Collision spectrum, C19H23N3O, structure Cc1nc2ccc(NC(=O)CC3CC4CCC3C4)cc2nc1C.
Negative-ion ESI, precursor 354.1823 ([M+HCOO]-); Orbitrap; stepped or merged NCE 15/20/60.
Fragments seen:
strong (>30%): 172.087 308.177
medium (5-30%): 44.998
